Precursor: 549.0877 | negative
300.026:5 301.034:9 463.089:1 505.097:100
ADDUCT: [M-H]-
FORMULA: C24H22O15
PRECURSOR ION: C24H21O15-
NP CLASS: Shikimates and Phenylpropanoids; Flavonoids; Flavonols
SMILES: O=C(O)CC(=O)OCC1OC(Oc2c(-c3ccc(O)c(O)c3)oc3cc(O)cc(O)c3c2=O)C(O)C(O)C1O
NAME: Quercetin 3-O-malonylglucoside
REPORTED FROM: Morus alba
INSTRUMENT: Orbitrap ID-X
COLLISION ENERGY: NCE 15
